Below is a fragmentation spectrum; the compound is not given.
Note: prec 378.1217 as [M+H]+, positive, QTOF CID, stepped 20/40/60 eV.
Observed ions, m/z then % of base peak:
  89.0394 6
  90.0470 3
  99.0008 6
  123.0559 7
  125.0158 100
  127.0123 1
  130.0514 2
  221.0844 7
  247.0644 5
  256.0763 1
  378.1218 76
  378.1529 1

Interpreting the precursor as [M+H]+ gives M = 378.1217 - 1.0073, i.e. 377.1144 Da.
Entry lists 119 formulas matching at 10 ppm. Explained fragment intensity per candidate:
C18H20ClN3O4 +0.5 ppm, 99%
C13H17F2N5O6 -0.7 ppm, 100%
C17H20N3O5P +1.0 ppm, 100%
C16H16FN5O5 +2.3 ppm, 100%
C18H20ClN3O4 or C13H17F2N5O6? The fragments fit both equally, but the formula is C18H20ClN3O4 (+0.5 ppm, RDBE 10).
Working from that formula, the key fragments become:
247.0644 C13H12ClN2O+, loss of C5H9NO3
221.0844 C12H14ClN2+, loss of C6H7NO4
125.0158 C7H6Cl+, loss of C11H15N3O4; chlorobenzyl
123.0559 C6H7N2O+, loss of C12H14ClNO3
89.0394 C7H5+, loss of C11H16ClN3O4
Possible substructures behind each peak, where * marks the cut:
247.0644 *C(=O)c1c(C)nn(Cc2ccccc2Cl)c1C
221.0844 *c1c(C)nn(Cc2ccccc2Cl)c1C
125.0158 *Cc1ccccc1Cl
123.0559 *C(=O)c1c(C)nn(*)c1C
Compound: Cc1nn(Cc2ccccc2Cl)c(C)c1C(=O)N1CCOC(C(=O)O)C1; Formula: C18H20ClN3O4
